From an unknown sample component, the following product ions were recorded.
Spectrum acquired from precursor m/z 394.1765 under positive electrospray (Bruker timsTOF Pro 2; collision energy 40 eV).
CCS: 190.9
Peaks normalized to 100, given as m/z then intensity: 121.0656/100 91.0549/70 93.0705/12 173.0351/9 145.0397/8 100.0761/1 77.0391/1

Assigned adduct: [M+H]+. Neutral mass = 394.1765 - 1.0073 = 393.1692 Da.
Searched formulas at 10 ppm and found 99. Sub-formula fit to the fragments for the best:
C15H23N9O2S -0.8 ppm, 100%
C22H23N3O4 +0.9 ppm, 100%
C19H24FN3O5 -2.0 ppm, 100%
C17H24ClN7O2 +3.1 ppm, 100%
Tie-break: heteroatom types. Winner C22H23N3O4 (+0.9 ppm, RDBE 13); runner-up C15H23N9O2S needs more element kinds.
How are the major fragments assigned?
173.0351 C9H5N2O2+, loss of C13H19NO2
145.0397 C8H5N2O+, loss of C14H19NO3
121.0656 C8H9O+, loss of C14H15N3O3
93.0705 C7H9+, loss of C15H15N3O4
91.0549 C7H7+, loss of C15H17N3O4; benzyl/tropylium
Matched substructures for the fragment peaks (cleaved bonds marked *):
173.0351 *C(=O)c1n[nH]c2ccccc2c1=O
145.0397 *c1n[nH]c2ccccc2c1=O
121.0656 *Cc1ccccc1OC
93.0705 *Cc1ccccc1*
With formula C22H23N3O4, the structure that explains the spectrum is O=C(c1n[nH]c2ccccc2c1=O)N1CCC(OCc2ccccc2OC)CC1.
